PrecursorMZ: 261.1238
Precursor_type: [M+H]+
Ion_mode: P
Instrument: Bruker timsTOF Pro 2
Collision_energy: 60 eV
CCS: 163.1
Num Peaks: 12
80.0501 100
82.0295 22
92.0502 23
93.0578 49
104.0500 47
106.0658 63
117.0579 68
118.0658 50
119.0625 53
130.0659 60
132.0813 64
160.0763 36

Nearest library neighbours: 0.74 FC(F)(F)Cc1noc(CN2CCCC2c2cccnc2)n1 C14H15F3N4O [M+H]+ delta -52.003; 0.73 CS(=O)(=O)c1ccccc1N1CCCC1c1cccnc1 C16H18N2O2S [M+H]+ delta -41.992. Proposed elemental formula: C14H16N2O3. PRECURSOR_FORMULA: C14H17N2O3+. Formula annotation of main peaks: 132.0813 C9H10N+, 130.0659 C9H8N+, 117.0579 C8H7N+, 106.0658 C7H8N+, 80.0501 C5H6N+. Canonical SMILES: C1CC1N1C(=O)CCC(C(=O)O)C1c1ccncc1. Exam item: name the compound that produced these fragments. rac-(2R,3R)-1-cyclopropyl-6-oxo-2-(pyridin-4-yl)piperidine-3-carboxylic acid.
